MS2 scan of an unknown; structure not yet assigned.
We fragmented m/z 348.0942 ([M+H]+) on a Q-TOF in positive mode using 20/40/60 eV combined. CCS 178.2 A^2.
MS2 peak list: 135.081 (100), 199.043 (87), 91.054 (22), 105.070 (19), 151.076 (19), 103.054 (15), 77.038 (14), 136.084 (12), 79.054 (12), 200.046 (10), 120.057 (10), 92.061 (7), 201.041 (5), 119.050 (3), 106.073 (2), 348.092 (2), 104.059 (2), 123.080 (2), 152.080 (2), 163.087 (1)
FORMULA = C14H21NO5S2
RDBE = 5
GROUPS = sulfone, methoxy, sulfonamide, benzene ring
SMILES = COc1cc(C)c(S(=O)(=O)NCC2(S(C)(=O)=O)CC2)cc1C
